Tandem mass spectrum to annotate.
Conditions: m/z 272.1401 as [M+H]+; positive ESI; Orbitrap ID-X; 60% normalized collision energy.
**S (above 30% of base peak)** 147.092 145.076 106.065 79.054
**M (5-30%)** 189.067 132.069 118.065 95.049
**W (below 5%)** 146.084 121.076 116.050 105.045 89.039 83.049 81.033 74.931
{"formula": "C15H17N3O2", "rdbe": "9", "groups": "amide; furan; pyrimidine", "smiles": "Cc1ncc2c(n1)CCCC2NC(=O)Cc1ccco1"}
